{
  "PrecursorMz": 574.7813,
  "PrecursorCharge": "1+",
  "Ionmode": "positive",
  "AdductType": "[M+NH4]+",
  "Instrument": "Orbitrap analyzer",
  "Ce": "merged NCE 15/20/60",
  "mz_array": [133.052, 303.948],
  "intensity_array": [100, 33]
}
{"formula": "C9H6I3NO3", "precursor_ion": "C9H10I3N2O3+", "fragments": "303.948 C9H7INO3+", "class": "Benzoic acids and derivatives", "name": "Acetrizoic acid", "smiles": "C(=O)(O)c1c(I)cc(I)c(NC(C)=O)c1I"}
